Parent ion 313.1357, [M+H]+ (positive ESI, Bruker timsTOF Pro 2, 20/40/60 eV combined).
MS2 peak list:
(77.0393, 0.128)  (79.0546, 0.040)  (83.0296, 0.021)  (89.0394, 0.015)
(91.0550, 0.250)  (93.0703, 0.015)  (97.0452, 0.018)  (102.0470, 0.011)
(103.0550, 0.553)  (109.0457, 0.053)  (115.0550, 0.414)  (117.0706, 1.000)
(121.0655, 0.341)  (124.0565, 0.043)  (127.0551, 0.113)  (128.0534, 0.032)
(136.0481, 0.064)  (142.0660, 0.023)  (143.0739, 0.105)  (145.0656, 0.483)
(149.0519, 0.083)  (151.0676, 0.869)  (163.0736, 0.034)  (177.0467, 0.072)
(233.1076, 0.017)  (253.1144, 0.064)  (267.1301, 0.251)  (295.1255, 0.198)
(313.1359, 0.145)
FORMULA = C18H17FN2O2
SMILES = Cc1ccc(-c2noc(CC(O)Cc3ccccc3)n2)c(F)c1
